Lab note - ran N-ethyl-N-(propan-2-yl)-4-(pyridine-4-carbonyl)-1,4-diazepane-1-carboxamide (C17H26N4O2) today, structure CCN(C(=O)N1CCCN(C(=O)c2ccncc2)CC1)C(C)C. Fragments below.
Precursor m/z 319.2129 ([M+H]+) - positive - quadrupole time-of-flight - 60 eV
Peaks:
tall (30-100%)	78.0341 79.0418 80.0496 106.0293
medium (5-30%)	72.0447 93.0582 94.0656 106.0656 107.0606 121.0767 133.0779 135.0556
Collision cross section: 180.0
